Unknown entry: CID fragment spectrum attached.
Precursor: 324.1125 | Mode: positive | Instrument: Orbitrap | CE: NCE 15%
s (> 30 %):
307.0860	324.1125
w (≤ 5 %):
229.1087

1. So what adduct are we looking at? [M+H]+
2. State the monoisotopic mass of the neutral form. 323.1052
3. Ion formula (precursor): C13H18N5O3S+
4. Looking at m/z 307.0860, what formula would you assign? C13H15N4O3S+
5. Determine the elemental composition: C13H17N5O3S
6. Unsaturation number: 8
7. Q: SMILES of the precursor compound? CCOc1ccc2nc(NC(N)=NS(C)(=O)=O)nc(C)c2c1
